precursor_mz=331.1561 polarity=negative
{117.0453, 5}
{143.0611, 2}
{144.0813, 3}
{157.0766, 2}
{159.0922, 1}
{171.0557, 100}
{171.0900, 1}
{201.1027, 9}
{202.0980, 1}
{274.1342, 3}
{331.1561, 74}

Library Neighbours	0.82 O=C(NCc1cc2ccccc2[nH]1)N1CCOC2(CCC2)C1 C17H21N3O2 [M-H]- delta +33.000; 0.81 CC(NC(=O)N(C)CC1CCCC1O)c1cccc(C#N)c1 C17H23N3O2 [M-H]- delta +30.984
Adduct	[M-H]-
Neutral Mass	332.1637
Formula	C20H20N4O
Fragments	201.1027 C12H13N2O-; 171.0557 C10H7N2O-; 117.0453 C7H5N2-
Name	N-[1-(3-cyanophenyl)ethyl]-3-(1H-indazol-3-yl)-N-methylpropanamide
Smiles	CC(c1cccc(C#N)c1)N(C)C(=O)CCc1[nH]nc2ccccc12
Instrument	Orbitrap ID-X
Collision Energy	NCE 20
